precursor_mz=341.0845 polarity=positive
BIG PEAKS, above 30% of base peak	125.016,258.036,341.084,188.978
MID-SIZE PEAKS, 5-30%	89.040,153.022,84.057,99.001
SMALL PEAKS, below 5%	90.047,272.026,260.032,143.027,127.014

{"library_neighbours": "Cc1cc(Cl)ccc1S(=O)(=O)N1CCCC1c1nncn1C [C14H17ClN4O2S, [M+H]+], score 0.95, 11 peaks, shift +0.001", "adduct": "[M+H]+", "neutral_mass": "340.0761", "formula": "C14H17ClN4O2S", "precursor_ion": "C14H18ClN4O2S+", "fragments": "258.036 C11H13ClNO2S+, 188.978 C7H6ClO2S+, 125.016 C7H6Cl+, 89.040 C7H5+, 84.057 C3H6N3+", "smiles": "Cc1ccc(S(=O)(=O)N2CCCC2c2nncn2C)cc1Cl", "instrument": "Bruker timsTOF Pro 2", "collision_energy": "stepped 20/40/60 eV", "ccs": "176.6"}
